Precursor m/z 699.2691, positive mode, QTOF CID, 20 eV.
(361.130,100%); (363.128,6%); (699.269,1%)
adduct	[2M+Na]+
neutral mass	338.1397
formula	C17H23ClN2O3
